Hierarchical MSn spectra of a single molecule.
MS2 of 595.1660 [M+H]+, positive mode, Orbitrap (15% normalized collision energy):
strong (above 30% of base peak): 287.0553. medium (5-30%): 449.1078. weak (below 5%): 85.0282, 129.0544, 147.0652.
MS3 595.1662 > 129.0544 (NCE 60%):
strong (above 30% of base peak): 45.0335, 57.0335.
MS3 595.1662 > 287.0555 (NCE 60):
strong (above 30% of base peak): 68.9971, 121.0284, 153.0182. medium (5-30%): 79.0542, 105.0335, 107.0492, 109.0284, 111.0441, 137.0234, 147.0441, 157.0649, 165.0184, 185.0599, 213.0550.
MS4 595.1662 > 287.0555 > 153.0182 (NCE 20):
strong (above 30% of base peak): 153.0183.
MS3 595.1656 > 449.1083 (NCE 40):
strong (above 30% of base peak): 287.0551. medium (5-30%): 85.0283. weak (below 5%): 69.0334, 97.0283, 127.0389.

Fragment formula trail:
C27H31O15+ -(C21H22O12)-> C6H9O3+
C27H31O15+ -(C12H20O9)-> C15H11O6+ -(C8H6O2)-> C7H5O4+
C27H31O15+ -(C6H10O4)-> C21H21O11+
Formula	C27H30O15
Class	Phenylpropanoids and polyketides > Flavonoids > Flavonoid glycosides
Np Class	Shikimates and Phenylpropanoids / Flavonoids / Flavonols
Smiles	CC1OC(OCC2OC(Oc3c(-c4ccc(O)cc4)oc4cc(O)cc(O)c4c3=O)C(O)C(O)C2O)C(O)C(O)C1O
